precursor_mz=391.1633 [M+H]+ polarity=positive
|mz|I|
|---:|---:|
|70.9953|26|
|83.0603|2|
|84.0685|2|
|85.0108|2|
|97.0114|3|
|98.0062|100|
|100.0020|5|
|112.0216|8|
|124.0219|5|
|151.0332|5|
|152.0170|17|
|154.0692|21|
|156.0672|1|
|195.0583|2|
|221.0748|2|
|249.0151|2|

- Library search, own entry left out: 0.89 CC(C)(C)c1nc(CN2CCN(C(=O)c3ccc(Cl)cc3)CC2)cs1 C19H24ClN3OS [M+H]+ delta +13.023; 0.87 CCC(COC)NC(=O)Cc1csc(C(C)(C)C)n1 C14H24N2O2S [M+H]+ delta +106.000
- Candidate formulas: C19H26N4OS2 (+3.1 ppm), C15H24ClFN6O3 (-5.7 ppm), C12H27FN4O7S (-6.2 ppm); 121 CHNOPSFCl formulas within 10 ppm
- MolecularFormula: C19H26N4OS2
- Best-matching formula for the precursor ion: C19H27N4OS2+
- Assigned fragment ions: 154.0692 C8H12NS+; 152.0170 C7H6NOS+; 151.0332 C7H7N2S+; 124.0219 C6H6NS+; 112.0216 C5H6NS+; 98.0062 C4H4NS+
- Proposed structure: CC(C)(C)c1nc(CN2CCN(C(=O)c3csc(C4CC4)n3)CC2)cs1
- MS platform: Bruker timsTOF Pro 2
- Energy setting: 60 eV
- CCS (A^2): 202.1
